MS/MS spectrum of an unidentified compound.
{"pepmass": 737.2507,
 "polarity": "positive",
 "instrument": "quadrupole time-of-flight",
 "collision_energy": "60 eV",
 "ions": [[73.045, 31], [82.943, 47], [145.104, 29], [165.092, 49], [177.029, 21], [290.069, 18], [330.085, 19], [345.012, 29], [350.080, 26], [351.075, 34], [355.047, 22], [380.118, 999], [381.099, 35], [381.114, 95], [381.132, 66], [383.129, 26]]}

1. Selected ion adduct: [2M+Na]+
2. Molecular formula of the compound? C16H18F3N3O3
3. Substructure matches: amide, methoxy, benzene ring, pyrazole, trifluoromethyl
4. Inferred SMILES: CCOc1ccc(CNC(=O)c2cnn(CC(F)(F)F)c2)cc1OC
